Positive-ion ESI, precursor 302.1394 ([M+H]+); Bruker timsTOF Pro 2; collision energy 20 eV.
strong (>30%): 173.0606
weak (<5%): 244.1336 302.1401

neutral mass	301.1314
formula	C17H19NO4
rdbe	9
smiles	CCc1ccc2occ(C(=O)NC3C(=O)OCC3(C)C)c2c1
name	N-(4,4-dimethyl-2-oxooxolan-3-yl)-5-ethyl-1-benzofuran-3-carboxamide
